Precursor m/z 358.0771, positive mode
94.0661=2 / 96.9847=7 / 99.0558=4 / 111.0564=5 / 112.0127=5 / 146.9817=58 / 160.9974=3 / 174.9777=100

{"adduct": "[M+H]+", "neutral_mass": "357.0692", "candidate_formulas": "C10H17ClF5N3OS (-0.8 ppm), C15H14ClF2N3O3 (+1.8 ppm), C11H18F2N3O4PS (-7.1 ppm), C14H16ClN3O6 (-8.2 ppm), C13H13ClF5N3O (+8.7 ppm); 116 CHNOPSFCl formulas within 10 ppm", "formula": "C15H14ClF2N3O3", "precursor_ion": "C15H15ClF2N3O3+", "rdbe": "9", "smiles": "Cn1cc(OC2COCC2NC(=O)c2cc(F)c(Cl)cc2F)cn1", "instrument": "Bruker timsTOF Pro 2", "collision_energy": "60 eV", "ccs": "179.8"}
